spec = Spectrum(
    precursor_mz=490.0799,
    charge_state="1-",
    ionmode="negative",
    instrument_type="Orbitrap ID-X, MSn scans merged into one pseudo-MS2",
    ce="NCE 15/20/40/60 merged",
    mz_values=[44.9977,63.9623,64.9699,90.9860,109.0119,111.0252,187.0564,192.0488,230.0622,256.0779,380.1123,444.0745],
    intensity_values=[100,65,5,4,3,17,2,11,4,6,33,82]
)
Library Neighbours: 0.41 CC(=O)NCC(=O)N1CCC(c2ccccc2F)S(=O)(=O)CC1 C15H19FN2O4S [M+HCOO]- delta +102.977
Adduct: [M+HCOO]-
Formula: C22H20FNO4S2
Fragments: 444.0745 C22H19FNO4S2-; 380.1123 C22H19FNO2S-; 192.0488 C10H10NOS-; 111.0252 C6H4FO-; 63.9623 O2S-
Smiles: O=C(c1cccc(Oc2ccc(F)cc2)c1)N1CCC(c2cccs2)S(=O)(=O)CC1
